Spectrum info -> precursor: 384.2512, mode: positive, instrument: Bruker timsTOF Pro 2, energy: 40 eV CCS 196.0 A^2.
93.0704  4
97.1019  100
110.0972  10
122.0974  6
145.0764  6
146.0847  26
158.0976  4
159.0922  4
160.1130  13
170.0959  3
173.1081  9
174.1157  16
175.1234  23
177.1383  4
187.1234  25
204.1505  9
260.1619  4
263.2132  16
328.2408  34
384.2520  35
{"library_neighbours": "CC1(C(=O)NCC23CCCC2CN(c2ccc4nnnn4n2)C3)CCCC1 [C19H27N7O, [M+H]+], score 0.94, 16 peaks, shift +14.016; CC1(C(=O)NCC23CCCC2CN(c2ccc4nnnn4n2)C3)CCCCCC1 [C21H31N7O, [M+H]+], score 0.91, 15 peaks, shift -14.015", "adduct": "[M+H]+", "neutral_mass": "383.2434", "formula": "C20H29N7O", "fragments": "187.1234 C12H15N2+; 175.1234 C11H15N2+; 174.1157 C11H14N2+; 146.0847 C9H10N2+; 97.1019 C7H13+", "smiles": "CC1(C(=O)NCC23CCCC2CN(c2ccc4nnnn4n2)C3)CCCCC1"}
